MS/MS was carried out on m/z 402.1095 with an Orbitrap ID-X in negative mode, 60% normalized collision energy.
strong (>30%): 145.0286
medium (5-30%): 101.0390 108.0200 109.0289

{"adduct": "[M-H]-", "neutral_mass": "403.1168", "formula": "C22H17N3O5", "precursor_ion": "C22H16N3O5-", "groups": "amide; benzene ring; pyrazole", "smiles": "C(=O)(Nc1cnn(CC2COc3ccccc3O2)c1)c1cc(=O)c2ccccc2o1"}
